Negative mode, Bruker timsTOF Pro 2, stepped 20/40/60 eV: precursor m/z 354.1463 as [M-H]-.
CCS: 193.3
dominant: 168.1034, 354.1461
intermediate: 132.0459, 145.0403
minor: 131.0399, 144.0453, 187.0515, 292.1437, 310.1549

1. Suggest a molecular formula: C19H21N3O4
2. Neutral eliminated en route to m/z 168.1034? C10H6N2O2
3. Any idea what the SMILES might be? n1cc2ccccc2c(=O)n1CC(=O)N1C(C(=O)O)CC2CCCCC21
